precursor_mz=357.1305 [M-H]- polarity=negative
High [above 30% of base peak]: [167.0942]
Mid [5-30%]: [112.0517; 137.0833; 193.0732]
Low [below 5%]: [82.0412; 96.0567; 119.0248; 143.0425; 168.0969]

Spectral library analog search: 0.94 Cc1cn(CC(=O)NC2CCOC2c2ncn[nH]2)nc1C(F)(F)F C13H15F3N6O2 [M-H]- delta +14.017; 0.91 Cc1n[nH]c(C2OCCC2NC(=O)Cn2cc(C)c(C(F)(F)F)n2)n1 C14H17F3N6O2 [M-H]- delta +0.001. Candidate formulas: C11H18F4N6O3 (+0.3 ppm), C14H17F3N6O2 (+3.5 ppm), C14H31O4PS2 (-6.6 ppm), C15H22F4O5 (-7.1 ppm), C14H23FN6S2 (-8.9 ppm); 89 CHNOPSFCl formulas within 10 ppm. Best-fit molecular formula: C14H17F3N6O2. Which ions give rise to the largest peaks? 167.0942 C7H11N4O-, 137.0833 C6H9N4-, 112.0517 C4H6N3O-. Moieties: amide; pyrazole; trifluoromethyl. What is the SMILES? Cc1n[nH]c(C2OCCC2NC(=O)Cn2nc(C(F)(F)F)cc2C)n1. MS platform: Bruker timsTOF Pro 2. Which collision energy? 40 eV. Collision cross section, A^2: 177.9.
